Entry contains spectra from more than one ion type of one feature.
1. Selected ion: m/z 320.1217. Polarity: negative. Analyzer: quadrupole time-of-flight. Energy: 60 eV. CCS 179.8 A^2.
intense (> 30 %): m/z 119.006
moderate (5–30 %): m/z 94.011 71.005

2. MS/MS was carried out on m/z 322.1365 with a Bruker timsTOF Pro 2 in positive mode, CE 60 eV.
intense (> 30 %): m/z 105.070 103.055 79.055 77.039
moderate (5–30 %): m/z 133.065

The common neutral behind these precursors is 321.1290 from 320.1217 as [M-H]-, 321.1292 from 322.1365 as [M+H]+.
Formula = C16H17F2N3O2
Fragments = from the [M-H]- precursor, 119.006 C3HF2N2O-, 71.005 C2FN2-
Name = N-{1-[5-(difluoromethyl)-1,2,4-oxadiazol-3-yl]cyclobutyl}-3,5-dimethylbenzamide
Smiles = C1(NC(=O)c2cc(C)cc(C)c2)(c2noc(C(F)F)n2)CCC1
